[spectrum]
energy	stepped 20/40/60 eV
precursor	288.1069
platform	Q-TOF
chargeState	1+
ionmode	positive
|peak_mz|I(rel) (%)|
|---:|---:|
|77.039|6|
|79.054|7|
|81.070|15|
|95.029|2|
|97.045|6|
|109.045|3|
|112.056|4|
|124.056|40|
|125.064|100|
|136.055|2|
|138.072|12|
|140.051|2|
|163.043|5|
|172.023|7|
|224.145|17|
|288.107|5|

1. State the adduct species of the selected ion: [M+H]+
2. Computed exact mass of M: 287.0991
3. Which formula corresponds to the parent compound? C13H18FNO3S
4. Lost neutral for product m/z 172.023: C6H12O2
5. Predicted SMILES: O=S(=O)(CC1CCCCO1)Nc1ccc(F)cc1C
